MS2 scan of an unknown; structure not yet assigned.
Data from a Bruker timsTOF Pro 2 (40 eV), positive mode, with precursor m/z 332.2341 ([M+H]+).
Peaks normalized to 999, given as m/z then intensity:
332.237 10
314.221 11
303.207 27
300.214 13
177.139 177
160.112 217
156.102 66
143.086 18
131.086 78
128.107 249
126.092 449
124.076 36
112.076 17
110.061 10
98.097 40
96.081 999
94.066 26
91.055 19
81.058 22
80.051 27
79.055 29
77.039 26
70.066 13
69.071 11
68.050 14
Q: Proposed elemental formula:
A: C19H29N3O2
Q: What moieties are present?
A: amide; methoxy; primary amine; secondary amine; benzene ring; pyrrolidine
Q: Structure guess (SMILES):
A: COCCC1(C(=O)N2CC(CN)C(c3ccccc3)C2)CCNC1
